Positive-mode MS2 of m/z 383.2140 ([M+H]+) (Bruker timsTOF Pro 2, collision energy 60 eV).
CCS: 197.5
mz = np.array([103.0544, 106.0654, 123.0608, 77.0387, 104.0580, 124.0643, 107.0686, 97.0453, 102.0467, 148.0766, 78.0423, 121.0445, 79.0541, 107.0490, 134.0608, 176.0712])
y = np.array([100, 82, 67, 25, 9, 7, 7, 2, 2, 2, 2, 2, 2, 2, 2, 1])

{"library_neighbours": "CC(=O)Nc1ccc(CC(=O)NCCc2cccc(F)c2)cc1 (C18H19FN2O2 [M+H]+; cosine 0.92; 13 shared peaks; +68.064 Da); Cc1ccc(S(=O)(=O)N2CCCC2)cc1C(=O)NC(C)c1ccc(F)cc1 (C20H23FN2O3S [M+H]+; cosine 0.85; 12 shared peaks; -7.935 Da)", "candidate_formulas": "C17H33Cl2FN4 (+0.2 ppm), C23H27FN2O2 (+2.8 ppm), C26H26N2O (+5.8 ppm), C20H31FN2O2S (-6.0 ppm); 54 CHNOPSFCl formulas within 10 ppm", "formula": "C23H27FN2O2", "fragments": "123.0608 C8H8F+; 106.0654 C7H8N+; 103.0544 C8H7+; 77.0387 C6H5+", "diagnostic_ions": "77.0387 = phenyl", "smiles": "CC(=O)Nc1ccc(CC(=O)N(CCc2ccc(F)cc2)C2CCCC2)cc1"}
